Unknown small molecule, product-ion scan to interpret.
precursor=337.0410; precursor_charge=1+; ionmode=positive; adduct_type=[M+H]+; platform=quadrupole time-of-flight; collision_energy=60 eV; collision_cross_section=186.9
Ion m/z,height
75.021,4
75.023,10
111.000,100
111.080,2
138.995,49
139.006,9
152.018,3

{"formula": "C15H13ClN2O3S", "name": "2-(4-chlorobenzamido)-4H,5H,6H,7H-thieno[2,3-c]pyridine-3-carboxylic acid", "smiles": "O=C(Nc1sc2c(c1C(=O)O)CCNC2)c1ccc(Cl)cc1"}
